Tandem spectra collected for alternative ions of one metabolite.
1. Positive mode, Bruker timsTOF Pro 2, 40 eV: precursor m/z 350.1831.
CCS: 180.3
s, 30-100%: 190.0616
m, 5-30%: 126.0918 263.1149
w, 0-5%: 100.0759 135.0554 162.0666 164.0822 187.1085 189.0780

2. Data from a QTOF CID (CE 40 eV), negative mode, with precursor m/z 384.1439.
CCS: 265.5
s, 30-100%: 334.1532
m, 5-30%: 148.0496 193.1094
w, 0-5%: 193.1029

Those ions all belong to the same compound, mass 349.1758 from 350.1831 as [M+H]+, 349.1745 from 384.1439 as [M+Cl]-.
Which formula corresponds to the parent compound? C16H23N5O4. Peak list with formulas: from the [M+H]+ precursor, 263.1149 C12H15N4O3+, 190.0616 C9H8N3O2+, 189.0780 C9H9N4O+, 126.0918 C7H12NO+. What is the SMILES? COc1ccc2nc(C)c(C(=O)NCC(O)CN3CCOCC3)n2n1.
